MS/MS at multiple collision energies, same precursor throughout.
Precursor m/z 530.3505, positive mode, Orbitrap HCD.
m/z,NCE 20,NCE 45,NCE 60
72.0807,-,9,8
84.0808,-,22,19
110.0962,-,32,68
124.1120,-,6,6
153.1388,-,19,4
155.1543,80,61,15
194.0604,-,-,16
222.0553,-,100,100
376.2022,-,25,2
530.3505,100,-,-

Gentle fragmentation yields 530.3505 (C32H44N5O2+) as the main ion, while stronger fragmentation makes 222.0553 (C14H8NO2+) the main ion.
Question: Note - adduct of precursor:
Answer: [M+H]+
Question: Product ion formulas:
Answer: 376.2022 C23H26N3O2+; 222.0553 C14H8NO2+; 194.0604 C13H8NO+; 155.1543 C9H19N2+; 153.1388 C9H17N2+; 110.0962 C7H12N+; 84.0808 C5H10N+
Question: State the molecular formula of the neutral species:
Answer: C32H43N5O2
Question: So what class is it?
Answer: Benzenoids > Benzene and substituted derivatives > Benzoyl derivatives
Question: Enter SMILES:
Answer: O=C(c1ccc(C(=O)N2CCC(N3CCCC3)CC2)c(Nc2ccccc2)c1)N1CCC(N2CCCC2)CC1
